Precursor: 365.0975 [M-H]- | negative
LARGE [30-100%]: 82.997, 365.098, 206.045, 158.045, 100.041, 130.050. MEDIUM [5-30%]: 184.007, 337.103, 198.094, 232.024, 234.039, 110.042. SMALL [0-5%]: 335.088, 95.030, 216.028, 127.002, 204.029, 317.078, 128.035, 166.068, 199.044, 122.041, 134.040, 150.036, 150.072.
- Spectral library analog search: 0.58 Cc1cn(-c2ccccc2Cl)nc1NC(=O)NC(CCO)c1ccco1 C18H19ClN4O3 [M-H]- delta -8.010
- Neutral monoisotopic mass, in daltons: 366.1050
- Candidate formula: C17H19FN2O4S
- Which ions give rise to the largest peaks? 206.045 C11H9FNS-, 158.045 C6H8NO4-, 100.041 C4H6NO2-
- SMILES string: c1(CN(C(=O)C(=O)NC(C)(CO)CO)c2ccc(F)cc2)cccs1
- MS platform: Bruker timsTOF Pro 2
- Which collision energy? 20/40/60 eV combined
- Collision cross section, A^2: 183.5
